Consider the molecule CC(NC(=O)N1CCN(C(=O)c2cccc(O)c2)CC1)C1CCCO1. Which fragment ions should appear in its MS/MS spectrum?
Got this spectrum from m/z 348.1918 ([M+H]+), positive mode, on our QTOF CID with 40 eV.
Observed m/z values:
93.034 [8] <C6H5O+> / 121.029 [100] <C7H5O2+> / 164.071 [2] <C9H10NO2+> / 207.113 [6] <C11H15N2O2+>
